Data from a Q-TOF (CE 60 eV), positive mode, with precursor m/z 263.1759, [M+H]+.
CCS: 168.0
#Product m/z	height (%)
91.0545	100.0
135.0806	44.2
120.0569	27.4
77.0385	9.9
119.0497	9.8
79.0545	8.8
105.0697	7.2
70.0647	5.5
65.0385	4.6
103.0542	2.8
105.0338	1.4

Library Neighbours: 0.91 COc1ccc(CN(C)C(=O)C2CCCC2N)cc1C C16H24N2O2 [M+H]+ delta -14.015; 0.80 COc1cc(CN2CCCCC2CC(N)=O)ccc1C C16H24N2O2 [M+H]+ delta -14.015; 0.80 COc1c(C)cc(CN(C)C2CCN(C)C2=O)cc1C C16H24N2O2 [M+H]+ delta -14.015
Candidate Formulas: C8H22N8S (-0.7 ppm), C15H22N2O2 (+1.9 ppm), C14H27ClO2 (-5.1 ppm), C10H23ClN6 (+5.2 ppm); 7 CHNOPSFCl formulas within 10 ppm
Formula: C15H22N2O2
Fragments: 135.0806 C9H11O+; 120.0569 C8H8O+; 119.0497 C8H7O+; 105.0697 C8H9+; 91.0545 C7H7+; 79.0545 C6H7+; 77.0385 C6H5+; 70.0647 C4H8N+
Groups: amide, methoxy, secondary amine, benzene ring, pyrrolidine
Smiles: COc1ccc(CN(C)C(=O)C2CCCN2)cc1C
